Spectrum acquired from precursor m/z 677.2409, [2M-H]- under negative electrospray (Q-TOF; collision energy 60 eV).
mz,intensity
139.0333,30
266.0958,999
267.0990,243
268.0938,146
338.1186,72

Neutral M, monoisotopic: 339.1237. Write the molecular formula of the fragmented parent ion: C34H43Cl2N2O8-. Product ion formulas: 266.0958 C14H17ClNO2-; 139.0333 C8H8Cl-. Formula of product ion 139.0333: C8H8Cl-. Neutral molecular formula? C17H22ClNO4. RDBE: 7. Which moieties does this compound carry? carboxylic acid, amide, benzene ring, aryl chloride. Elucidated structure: Cc1cc(Cl)c(C(=O)N(CCC(=O)O)C2CCOCC2)cc1C.
